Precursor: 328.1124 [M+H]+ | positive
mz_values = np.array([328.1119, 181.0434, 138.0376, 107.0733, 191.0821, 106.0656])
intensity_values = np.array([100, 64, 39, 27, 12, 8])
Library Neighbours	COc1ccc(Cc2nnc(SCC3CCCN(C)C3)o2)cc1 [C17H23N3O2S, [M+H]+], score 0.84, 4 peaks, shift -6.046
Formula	C17H17N3O2S
Fragments	181.0434 C8H9N2OS+, 138.0376 C7H8NS+, 107.0733 C7H9N+
Smiles	COc1cccc(Cc2nnc(SCc3cncc(C)c3)o2)c1
Instrument	Bruker timsTOF Pro 2
Collision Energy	20 eV
Ccs	169.7
